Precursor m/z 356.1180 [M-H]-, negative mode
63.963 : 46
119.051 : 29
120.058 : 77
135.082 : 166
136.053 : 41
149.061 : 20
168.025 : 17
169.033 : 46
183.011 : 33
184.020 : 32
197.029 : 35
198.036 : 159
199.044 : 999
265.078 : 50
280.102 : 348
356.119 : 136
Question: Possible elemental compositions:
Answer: C16H23NO6S (+1.9 ppm), C18H20N3O3P (+2.9 ppm), C16H24ClN3O2S (-7.0 ppm), C11H21F2N5O4S (-8.3 ppm); 73 CHNOPSFCl formulas within 10 ppm
Question: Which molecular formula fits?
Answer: C16H23NO6S
Question: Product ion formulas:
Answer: 280.102 C14H18NO3S-, 199.044 C9H11O3S-, 197.029 C9H9O3S-, 183.011 C8H7O3S-, 169.033 C8H9O2S-, 135.082 C9H11O-, 120.058 C8H8O-, 63.963 O2S-
Question: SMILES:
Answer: O=S(=O)(c1ccc(OC)c(C)c1C)N1CCCC1(COC)C(=O)O
Question: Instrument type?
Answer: Bruker timsTOF Pro 2
Question: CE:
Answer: 20/40/60 eV combined
Question: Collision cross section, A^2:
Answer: 178.3
